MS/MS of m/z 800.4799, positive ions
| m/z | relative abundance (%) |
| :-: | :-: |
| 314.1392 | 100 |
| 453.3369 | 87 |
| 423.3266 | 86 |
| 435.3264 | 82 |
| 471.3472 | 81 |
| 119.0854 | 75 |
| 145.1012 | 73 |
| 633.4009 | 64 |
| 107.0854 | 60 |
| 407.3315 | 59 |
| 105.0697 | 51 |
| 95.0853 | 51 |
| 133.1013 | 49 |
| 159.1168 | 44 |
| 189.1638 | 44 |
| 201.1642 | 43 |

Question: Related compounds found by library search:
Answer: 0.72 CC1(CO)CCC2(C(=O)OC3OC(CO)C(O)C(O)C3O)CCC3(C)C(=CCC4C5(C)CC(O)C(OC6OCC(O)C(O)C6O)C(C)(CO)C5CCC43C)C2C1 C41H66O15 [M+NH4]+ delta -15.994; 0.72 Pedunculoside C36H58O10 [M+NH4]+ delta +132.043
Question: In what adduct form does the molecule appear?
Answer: [M+NH4]+
Question: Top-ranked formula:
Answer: C41H66O14
Question: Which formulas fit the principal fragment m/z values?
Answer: 471.3472 C30H47O4+, 453.3369 C30H45O3+, 435.3264 C30H43O2+, 423.3266 C29H43O2+, 119.0854 C9H11+
Question: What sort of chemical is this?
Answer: Prenol lipids / Terpene glycosides
Question: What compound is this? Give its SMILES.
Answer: CC1(C)CCC2(C(=O)OC3OC(CO)C(O)C(O)C3O)CCC3(C)C(=CCC4C5(C)CC(O)C(OC6OCC(O)C(O)C6O)C(C)(CO)C5CCC43C)C2C1
Question: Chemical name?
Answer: 3-Ara-28-Glc-Bayogenin
Question: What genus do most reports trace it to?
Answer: Medicago
Question: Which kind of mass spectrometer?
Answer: Orbitrap ID-X
Question: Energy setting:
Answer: merged NCE 15/20/60
